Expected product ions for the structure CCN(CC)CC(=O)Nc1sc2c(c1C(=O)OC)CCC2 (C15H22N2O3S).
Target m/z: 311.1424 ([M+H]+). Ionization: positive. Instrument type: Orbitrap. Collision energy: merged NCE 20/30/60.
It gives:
Product m/z	int
58.0649	88
86.0962	1000
178.0322	100
206.0270	75
279.1163	614
311.1425	219
